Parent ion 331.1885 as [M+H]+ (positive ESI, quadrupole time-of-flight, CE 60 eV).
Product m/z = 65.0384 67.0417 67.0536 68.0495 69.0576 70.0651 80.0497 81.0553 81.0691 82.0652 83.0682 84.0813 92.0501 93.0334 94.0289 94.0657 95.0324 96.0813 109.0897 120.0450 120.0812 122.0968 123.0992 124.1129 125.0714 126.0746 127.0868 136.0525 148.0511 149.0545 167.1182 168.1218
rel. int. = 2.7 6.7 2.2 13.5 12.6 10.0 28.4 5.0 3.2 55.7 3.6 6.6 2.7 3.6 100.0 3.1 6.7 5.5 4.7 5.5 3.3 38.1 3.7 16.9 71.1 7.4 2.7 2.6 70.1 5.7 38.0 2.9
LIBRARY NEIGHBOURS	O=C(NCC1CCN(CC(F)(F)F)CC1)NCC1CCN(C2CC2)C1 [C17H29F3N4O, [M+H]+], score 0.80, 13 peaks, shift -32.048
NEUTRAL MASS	330.1804
FORMULA	C16H22N6O2
DIAGNOSTIC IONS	70.0651 = pyrrolinium (proline/pyrrolidine immonium)
SMILES	O=C(NCc1nc(-c2ccco2)n[nH]1)NCC1CCN(C2CC2)C1
